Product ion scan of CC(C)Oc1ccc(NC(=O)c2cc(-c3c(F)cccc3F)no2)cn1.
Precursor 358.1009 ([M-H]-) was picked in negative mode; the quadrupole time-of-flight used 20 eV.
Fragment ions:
# >30%
175.0879,358.1025 [C18H14F2N3O3-]
# 5-30%
132.0326,160.0202 [C9H3FNO-]
# <5%
133.0397 [C7H5N2O-],135.0195 [C6H3N2O2-]
CCS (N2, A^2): 192.6
